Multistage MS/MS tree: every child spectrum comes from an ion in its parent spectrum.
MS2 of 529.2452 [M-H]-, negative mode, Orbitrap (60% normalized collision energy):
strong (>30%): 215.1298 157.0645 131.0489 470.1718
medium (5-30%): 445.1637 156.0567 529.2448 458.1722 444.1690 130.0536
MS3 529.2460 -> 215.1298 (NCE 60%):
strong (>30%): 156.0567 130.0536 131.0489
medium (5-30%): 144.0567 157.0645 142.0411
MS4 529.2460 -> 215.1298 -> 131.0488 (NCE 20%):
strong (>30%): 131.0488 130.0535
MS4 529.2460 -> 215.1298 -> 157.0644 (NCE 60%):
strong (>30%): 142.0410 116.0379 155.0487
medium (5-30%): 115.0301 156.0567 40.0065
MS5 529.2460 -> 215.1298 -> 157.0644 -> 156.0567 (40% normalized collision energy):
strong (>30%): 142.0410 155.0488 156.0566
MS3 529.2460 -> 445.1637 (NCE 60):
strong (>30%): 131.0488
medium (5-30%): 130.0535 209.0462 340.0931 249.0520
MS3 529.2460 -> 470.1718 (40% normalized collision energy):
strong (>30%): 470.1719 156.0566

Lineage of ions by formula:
C31H29N8O- -(C5H10N)-> C26H19N7O-
C31H29N8O- -(C3H9N)-> C28H20N7O-
- Give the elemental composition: C31H30N8O
- So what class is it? Organoheterocyclic compounds > Diazinanes > Piperazines
- Report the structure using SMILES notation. c1cc(C)c(-n2c(=O)c3cnc(Nc4ccc(N5CCN(C)CC5)cc4)nc3n3c4ccccc4nc23)c(C)c1
- Compound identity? Lck Inhibitor
